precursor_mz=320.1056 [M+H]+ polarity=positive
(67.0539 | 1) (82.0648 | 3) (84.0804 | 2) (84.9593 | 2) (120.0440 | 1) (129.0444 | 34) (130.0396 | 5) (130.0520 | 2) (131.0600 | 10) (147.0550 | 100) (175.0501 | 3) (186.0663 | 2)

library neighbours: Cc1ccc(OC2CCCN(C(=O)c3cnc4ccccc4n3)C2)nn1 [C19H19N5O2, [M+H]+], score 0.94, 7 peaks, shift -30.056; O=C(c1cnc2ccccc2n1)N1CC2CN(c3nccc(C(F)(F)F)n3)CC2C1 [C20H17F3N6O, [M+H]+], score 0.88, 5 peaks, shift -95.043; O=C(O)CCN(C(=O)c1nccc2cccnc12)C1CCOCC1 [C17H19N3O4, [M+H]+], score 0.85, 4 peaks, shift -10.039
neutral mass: 319.0991
formula: C15H17N3O3S
precursor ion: C15H18N3O3S+
fragments: 131.0600 C8H7N2+, 129.0444 C8H5N2+
smiles: CS(=O)(=O)C1CCN(C(=O)c2cnc3ccccc3n2)CC1
instrument: Orbitrap ID-X
collision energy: NCE 60%
